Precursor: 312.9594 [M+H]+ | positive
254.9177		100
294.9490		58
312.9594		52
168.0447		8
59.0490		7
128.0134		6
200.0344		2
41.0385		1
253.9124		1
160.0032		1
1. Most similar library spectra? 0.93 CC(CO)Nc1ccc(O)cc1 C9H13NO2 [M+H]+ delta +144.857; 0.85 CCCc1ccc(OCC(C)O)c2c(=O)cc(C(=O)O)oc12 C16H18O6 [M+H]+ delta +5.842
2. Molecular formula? C8H10ClIN2O
3. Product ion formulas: 294.9490 C8H9ClIN2+, 254.9177 C5H5ClIN2+, 168.0447 C8H9ClN2+, 59.0490 C3H7O+
4. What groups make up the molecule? alcohol, pyridine, aryl chloride
5. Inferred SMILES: CC(CO)Nc1cc(I)c(Cl)cn1
6. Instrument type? Orbitrap ID-X
7. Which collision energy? 30% (normalized)
